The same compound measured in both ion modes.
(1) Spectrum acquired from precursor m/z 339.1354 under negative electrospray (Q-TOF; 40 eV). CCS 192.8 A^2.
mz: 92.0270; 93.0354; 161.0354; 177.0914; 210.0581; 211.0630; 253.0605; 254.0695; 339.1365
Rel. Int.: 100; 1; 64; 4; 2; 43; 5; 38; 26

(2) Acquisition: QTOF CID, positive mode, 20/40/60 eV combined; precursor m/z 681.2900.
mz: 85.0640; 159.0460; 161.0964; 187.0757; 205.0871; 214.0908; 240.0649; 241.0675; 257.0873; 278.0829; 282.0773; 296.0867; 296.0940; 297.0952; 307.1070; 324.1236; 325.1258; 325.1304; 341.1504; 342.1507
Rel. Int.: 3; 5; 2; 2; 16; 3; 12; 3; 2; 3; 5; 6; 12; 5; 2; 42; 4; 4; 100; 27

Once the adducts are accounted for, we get 340.1427 from 339.1354 as [M-H]-; 340.1414 from 681.2900 as [2M+H]+.
Neutral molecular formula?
C19H20N2O4
Fragmentation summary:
from the [M-H]- precursor, 254.0695 C14H10N2O3-, 253.0605 C14H9N2O3-, 211.0630 C13H9NO2-, 161.0354 C8H5N2O2-, 92.0270 C6H4O-
Compound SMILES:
NC(=O)c1cccc(NC(=O)c2cccc(OCC3CCCO3)c2)c1
